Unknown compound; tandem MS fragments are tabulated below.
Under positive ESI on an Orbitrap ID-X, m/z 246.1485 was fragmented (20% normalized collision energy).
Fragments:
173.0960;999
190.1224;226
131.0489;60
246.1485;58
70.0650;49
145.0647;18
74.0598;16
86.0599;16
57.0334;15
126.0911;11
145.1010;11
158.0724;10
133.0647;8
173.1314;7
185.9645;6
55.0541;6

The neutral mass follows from [M+H]+ as 246.1485 - 1.0073 = 245.1412 Da.
5 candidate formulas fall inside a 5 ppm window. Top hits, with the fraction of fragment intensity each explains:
C15H19NO2 -1.4 ppm, 99%
C10H20ClN5 +2.0 ppm, 72%
C8H16FN7O +4.8 ppm, 99%
Candidate C15H19NO2 preferred (-1.4 ppm, RDBE 7); candidates such as C8H16FN7O achieve the same coverage only with more heteroatom kinds.
My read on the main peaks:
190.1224 C12H16NO+, loss of C3H4O
173.0960 C12H13O+, loss of C3H7NO
131.0489 C9H7O+, loss of C6H13NO
70.0650 C4H8N+, loss of C11H12O2
Rough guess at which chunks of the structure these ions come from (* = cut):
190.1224 *NCC1CC1c1cccc2c1CCO2
173.0960 *CC1CC1c1cccc2c1CCO2
131.0489 *C(*)c1cccc2c1CCO2
70.0650 *NCC1CC1*
This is Tasimelteon (C15H19NO2): CCC(=O)NCC1CC1c1cccc2c1CCO2
